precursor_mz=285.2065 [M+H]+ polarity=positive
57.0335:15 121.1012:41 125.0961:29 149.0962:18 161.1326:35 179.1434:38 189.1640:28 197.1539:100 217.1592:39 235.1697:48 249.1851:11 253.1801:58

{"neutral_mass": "284.1988", "candidate_formulas": "C16H28O4 (+1.6 ppm), C7H22F2N10 (-1.7 ppm), C17H24N4 (-3.1 ppm)", "formula": "C16H28O4", "fragments": "253.1801 C15H25O3+, 235.1697 C15H23O2+, 217.1592 C15H21O+, 197.1539 C12H21O2+, 179.1434 C12H19O+, 161.1326 C12H17+, 125.0961 C8H13O+, 121.1012 C9H13+", "rdbe": "3", "class": "Organoheterocyclic compounds / Oxepanes", "smiles": "CCCCCCC1OC23OC1CCC2CCC(O)C3O", "instrument": "Orbitrap ID-X", "collision_energy": "NCE 20%"}
